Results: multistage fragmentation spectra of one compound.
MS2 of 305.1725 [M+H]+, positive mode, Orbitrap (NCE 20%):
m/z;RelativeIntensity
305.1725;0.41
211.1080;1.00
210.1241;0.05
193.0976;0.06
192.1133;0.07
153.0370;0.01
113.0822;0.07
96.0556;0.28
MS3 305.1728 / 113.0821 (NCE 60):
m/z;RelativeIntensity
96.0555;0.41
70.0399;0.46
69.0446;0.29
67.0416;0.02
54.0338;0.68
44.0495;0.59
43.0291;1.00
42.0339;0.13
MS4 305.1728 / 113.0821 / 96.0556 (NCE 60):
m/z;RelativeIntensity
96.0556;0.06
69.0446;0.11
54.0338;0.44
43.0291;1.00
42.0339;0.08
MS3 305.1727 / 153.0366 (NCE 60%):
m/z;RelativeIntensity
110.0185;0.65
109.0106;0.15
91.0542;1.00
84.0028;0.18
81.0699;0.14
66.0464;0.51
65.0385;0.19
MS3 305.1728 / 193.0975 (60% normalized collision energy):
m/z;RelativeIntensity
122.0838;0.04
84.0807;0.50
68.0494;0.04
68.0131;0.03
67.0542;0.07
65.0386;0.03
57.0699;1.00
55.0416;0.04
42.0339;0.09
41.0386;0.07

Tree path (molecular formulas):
C14H21N6O2+, minus C10H12N2O2 gives C4H9N4+, minus H3N gives C4H6N3+
C14H21N6O2+, minus C4H8N4 gives C10H13N2O2+
Composition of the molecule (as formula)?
C14H20N6O2
Predicted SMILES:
Cc1nc(C(C)(C)C)[nH]c(=O)c1C(=O)NC(C)c1ncn[nH]1
